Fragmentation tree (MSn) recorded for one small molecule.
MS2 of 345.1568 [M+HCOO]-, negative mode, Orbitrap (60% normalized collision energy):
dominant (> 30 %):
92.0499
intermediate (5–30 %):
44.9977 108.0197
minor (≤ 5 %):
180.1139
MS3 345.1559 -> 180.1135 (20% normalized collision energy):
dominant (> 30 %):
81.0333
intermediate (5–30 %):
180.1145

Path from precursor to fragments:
C17H21N4O4- -(C8H7NO3)-> C9H14N3O-
{"formula": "C16H20N4O2", "smiles": "O=C(Nc1ccccc1)Nc1cnn(CC2CCOCC2)c1"}
